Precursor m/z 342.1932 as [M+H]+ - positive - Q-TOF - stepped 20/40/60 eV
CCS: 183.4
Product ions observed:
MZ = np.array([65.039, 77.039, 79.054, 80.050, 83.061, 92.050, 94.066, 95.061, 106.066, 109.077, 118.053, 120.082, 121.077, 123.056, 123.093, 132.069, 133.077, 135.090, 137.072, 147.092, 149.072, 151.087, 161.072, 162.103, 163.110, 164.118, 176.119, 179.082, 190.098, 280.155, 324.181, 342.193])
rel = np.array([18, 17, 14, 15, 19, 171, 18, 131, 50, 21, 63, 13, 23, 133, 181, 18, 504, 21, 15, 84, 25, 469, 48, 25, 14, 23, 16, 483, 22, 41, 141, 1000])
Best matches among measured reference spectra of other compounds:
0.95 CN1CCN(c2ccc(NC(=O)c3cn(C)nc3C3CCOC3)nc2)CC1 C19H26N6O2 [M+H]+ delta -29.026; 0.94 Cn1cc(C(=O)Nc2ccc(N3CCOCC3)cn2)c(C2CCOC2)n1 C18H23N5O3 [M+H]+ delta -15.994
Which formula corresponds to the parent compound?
C18H23N5O2
Loss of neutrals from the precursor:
H2O (water) to 324.181
How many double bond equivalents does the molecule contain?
10
Molecular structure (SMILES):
Cn1cc(C(=O)Nc2ccc(N3CCCC3)cn2)c(C2CCOC2)n1
